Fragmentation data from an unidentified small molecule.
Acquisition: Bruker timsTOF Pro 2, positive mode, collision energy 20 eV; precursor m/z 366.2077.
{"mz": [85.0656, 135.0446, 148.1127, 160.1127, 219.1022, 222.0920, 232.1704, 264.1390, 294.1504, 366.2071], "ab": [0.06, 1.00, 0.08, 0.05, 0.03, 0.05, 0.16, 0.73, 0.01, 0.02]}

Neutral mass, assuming [M+H]+: 366.2077 - 1.0073 = 365.2004 Da.
There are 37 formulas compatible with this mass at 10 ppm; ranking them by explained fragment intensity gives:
C23H27NO3 +3.6 ppm, 97%
C17H28N5O2P +6.5 ppm, 93%
C16H24FN7O2 +7.9 ppm, 93%
C20H28FNO4 +0.5 ppm, 61%
Preferred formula C23H27NO3 -- +3.6 ppm, RDBE 11, strongest fragment support.
Interpretation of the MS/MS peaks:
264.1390 C18H18NO+, loss of C5H10O2
232.1704 C15H22NO+, loss of C8H6O2
148.1127 C10H14N+, loss of C13H14O3
135.0446 C8H7O2+, loss of C15H21NO
85.0656 C5H9O+, loss of C18H19NO2
Formula C23H27NO3 - structure CC1CCN(C(=O)c2ccccc2COC2CCOCC2)c2ccccc21.
Closely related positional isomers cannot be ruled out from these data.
